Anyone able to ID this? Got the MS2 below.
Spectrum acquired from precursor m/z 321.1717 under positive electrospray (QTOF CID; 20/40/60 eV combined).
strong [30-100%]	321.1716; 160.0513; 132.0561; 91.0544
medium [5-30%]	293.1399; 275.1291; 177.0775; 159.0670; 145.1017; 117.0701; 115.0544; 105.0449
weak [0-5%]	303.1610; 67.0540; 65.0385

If [M+H]+ is correct, the neutral compound is 321.1717 - 1.0073 = 320.1644 Da.
Mass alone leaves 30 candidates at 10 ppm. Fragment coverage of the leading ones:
C11H22ClFN8 +1.3 ppm, 59%
C16H21FN4O2 -1.3 ppm, 74%
C19H20N4O +2.2 ppm, 81%
C12H17FN10 +7.0 ppm, 71%
C16H24N4OS -8.3 ppm, 74%
Given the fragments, C19H20N4O is the most plausible formula (+2.2 ppm; RDBE 12).
Fragment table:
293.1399 C17H17N4O+, loss of ethylene (C2H4)
275.1291 C17H15N4+, loss of C2H6O
177.0775 C8H9N4O+, loss of C11H12
160.0513 C8H6N3O+, loss of C11H15N
159.0670 C8H7N4+, loss of C11H14O
145.1017 C11H13+, loss of C8H8N4O
132.0561 C7H6N3+, loss of C12H15NO
117.0701 C9H9+, loss of C10H12N4O
91.0544 C7H7+, loss of C12H14N4O
Interpreted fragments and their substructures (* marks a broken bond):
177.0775 *NC(=O)c1ccnc2[nH]c(C)nc12
160.0513 *C(=O)c1ccnc2[nH]c(C)nc12
145.1017 *CC1(c2ccccc2)CCC1
132.0561 *c1ccnc2[nH]c(C)nc12
Structure: Cc1nc2c(C(=O)NCC3(c4ccccc4)CCC3)ccnc2[nH]1 (C19H20N4O).
